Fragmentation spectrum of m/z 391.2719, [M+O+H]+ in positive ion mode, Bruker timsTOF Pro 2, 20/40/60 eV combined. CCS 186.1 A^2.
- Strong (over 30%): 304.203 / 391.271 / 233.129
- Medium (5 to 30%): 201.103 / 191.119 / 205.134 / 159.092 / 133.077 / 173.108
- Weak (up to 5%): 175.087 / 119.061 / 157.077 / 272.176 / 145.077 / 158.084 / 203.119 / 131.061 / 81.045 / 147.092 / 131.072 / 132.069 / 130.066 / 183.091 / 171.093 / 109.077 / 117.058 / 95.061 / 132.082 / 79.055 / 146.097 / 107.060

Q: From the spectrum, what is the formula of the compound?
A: C21H34N4O2
Q: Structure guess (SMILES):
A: COCCn1nccc1C12CCC(C1)C2C(=O)NCC(C)(C)N1CCCC1
